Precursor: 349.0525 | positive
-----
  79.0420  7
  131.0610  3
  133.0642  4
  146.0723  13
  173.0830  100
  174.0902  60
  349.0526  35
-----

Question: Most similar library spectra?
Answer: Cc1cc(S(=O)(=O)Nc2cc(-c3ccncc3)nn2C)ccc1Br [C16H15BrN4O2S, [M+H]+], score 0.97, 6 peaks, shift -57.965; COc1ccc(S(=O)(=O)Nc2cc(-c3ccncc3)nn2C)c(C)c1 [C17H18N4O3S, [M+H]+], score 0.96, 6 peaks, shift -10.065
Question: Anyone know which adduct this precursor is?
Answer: [M+H]+
Question: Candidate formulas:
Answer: C15H13ClN4O2S (+1.3 ppm), C11H6F2N10S (-3.9 ppm), C13H6F2N6O4 (+9.7 ppm); 134 CHNOPSFCl formulas within 10 ppm
Question: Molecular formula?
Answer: C15H13ClN4O2S
Question: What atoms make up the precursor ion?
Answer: C15H14ClN4O2S+
Question: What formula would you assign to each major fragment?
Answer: 173.0830 C9H9N4+, 79.0420 C5H5N+
Question: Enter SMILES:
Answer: c1cnccc1-c1cc(NS(=O)(=O)c2ccc(Cl)cc2)n(C)n1
Question: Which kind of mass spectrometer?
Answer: Bruker timsTOF Pro 2
Question: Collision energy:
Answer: stepped 20/40/60 eV
Question: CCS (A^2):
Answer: 184.4
